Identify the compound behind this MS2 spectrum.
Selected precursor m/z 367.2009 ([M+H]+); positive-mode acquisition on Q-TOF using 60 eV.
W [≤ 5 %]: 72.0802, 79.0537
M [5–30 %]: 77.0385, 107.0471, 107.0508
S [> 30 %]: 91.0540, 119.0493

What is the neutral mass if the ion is [M+H]+? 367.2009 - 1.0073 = 366.1936 Da.
formula_candidates=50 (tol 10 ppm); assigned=C22H26N2O3; error=-2.0 ppm; rdbe=11
Working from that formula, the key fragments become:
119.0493 C8H7O+, loss of C14H20N2O2
107.0508 C7H7O+, loss of C15H20N2O2
91.0540 C7H7+, loss of C15H20N2O3; benzyl/tropylium
79.0537 C6H7+, loss of C16H20N2O3
77.0385 C6H5+, loss of C16H22N2O3; phenyl
The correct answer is N-[1-(2,2-dimethyl-2,3,4,5-tetrahydro-1,4-benzoxazepin-4-yl)-1-oxopropan-2-yl]-3-methylbenzamide, C22H26N2O3, SMILES Cc1cccc(C(=O)NC(C)C(=O)N2Cc3ccccc3OC(C)(C)C2)c1.
Positional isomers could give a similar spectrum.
